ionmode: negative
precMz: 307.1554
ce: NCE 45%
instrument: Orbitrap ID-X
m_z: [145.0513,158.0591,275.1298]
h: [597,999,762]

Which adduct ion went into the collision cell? [M-H]-. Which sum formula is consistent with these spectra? C18H20N4O. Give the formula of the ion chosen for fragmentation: C18H19N4O-. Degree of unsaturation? 11. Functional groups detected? methoxy; benzene ring; pyridine; pyrimidine. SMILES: c1ccccc1C(CC)(CNc1ncnc2cnccc12)OC.
